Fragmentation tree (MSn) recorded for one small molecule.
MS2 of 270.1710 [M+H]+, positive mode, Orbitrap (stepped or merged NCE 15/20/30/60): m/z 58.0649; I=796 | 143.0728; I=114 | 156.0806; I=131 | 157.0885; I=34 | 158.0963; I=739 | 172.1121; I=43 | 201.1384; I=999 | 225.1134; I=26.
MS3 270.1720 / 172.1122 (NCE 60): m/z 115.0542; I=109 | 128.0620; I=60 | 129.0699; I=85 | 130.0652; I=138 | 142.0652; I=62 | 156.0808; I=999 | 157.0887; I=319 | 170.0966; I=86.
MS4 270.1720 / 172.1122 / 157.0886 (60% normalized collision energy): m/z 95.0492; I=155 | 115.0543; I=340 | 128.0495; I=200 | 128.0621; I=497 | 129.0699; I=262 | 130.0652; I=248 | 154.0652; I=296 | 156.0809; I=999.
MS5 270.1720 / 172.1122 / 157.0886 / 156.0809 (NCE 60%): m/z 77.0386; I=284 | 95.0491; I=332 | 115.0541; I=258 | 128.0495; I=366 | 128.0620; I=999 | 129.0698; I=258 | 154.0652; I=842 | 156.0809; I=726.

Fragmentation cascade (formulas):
C15H20N5+, minus C3H6N4 gives C12H14N+, minus CH3 gives C11H11N+, minus H gives C11H10N+
1. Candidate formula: C15H19N5
2. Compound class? Indoles and derivatives / Tryptamines and derivatives
3. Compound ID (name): rizatriptan
4. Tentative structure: CN(C)CCc1c[nH]c2ccc(Cn3cncn3)cc12
